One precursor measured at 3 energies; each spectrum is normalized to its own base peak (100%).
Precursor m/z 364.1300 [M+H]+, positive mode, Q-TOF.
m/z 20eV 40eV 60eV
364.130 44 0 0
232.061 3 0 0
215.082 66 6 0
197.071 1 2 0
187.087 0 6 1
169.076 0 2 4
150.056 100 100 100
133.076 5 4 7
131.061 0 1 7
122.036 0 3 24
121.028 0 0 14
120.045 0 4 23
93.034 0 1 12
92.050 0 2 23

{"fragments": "215.082 C12H11N2O2+; 150.056 C8H8NO2+; 121.028 C7H5O2+; 120.045 C7H6NO+; 93.034 C6H5O+; 92.050 C6H6N+", "formula": "C20H17N3O4", "smiles": "O=C(Nc1cccc2[nH]ccc12)C1CC(=O)N(c2ccc3c(c2)OCO3)C1"}
